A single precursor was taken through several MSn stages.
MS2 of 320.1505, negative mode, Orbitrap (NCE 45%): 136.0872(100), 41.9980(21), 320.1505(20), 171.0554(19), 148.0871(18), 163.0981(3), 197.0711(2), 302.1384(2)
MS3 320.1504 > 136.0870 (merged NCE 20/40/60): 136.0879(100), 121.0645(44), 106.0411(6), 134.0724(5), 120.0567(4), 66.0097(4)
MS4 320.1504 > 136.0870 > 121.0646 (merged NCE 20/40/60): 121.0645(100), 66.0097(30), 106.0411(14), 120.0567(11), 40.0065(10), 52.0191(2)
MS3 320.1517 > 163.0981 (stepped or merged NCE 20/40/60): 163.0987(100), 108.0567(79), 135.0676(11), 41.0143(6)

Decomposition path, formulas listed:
C18H18N5O- -(C11H8N2O)-> C7H10N3- -(CH3)-> C6H7N3-
C18H18N5O- -(C10H7NO)-> C8H11N4-
Question: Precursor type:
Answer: [M-H]-
Question: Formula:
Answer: C18H19N5O
Question: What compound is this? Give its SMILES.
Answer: Cc1nc(C2CCN(C(=O)c3ccc4ncccc4c3)CC2)n[nH]1
Question: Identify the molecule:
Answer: 6-[4-(5-METHYL-4H-1,2,4-TRIAZOL-3-YL)PIPERIDINE-1-CARBONYL]QUINOLINE
